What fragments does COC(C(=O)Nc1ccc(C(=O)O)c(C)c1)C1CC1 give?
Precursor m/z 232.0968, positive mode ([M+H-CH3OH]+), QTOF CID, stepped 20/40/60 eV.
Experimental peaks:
Peak	Ion m/z	Height	annotation
1	77.039	81	C6H5+
2	79.054	32	C6H7+
3	91.054	19	C7H7+
4	116.050	14	C8H6N+
5	122.060	22	C7H8NO+
6	135.045	32	C8H7O2+
7	144.081	14	C10H10N+
8	145.087	14
9	146.061	60	C9H8NO+
10	150.055	32	C8H8NO2+
11	160.112	16	C11H14N+
12	172.040	13	C10H6NO2+
13	178.050	62	C9H8NO3+
14	188.107	18	C12H14NO+
15	190.050	49	C10H8NO3+
16	232.097	100	C13H14NO3+
CCS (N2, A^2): 154.4
